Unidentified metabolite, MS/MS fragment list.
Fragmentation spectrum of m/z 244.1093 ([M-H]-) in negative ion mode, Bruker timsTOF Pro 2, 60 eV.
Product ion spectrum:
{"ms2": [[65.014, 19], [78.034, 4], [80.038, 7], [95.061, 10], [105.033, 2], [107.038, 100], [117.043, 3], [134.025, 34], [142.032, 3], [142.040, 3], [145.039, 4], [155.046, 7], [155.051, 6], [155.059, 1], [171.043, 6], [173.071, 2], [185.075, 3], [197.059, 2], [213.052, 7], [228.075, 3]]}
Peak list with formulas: 213.052 C11H7N3O2-, 155.046 C9H5N3-, 134.025 C7H4NO2-, 107.038 C6H5NO-, 95.061 C5H7N2-, 80.038 C4H4N2-, 78.034 C5H4N-, 65.014 C3HN2-
Note: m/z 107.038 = C6H5NO-
Neutral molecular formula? C13H15N3O2
Functional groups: amide, methoxy, benzene ring, pyrazole
Give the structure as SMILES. CCc1cc(C(=O)Nc2ccccc2OC)[nH]n1
